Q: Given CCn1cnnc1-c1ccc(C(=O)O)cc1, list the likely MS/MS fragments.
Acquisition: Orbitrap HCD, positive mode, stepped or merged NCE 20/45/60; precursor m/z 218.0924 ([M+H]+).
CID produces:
strong (>30%): 218.093 190.061 146.071 104.049
medium (5-30%): 119.060 95.049 91.054 65.038
